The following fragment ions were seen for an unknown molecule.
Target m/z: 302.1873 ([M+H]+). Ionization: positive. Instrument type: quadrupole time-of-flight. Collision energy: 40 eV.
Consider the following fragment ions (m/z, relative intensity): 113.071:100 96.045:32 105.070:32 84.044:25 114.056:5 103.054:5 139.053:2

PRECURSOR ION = C17H24N3O2+
FRAGMENTS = 113.071 C5H9N2O+, 96.045 C5H6NO+, 84.044 C4H6NO+
FORMULA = C17H23N3O2
GROUPS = urea; benzene ring
SMILES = Cc1cccc(C(C)(C)CNC(=O)NCc2cc(C)on2)c1
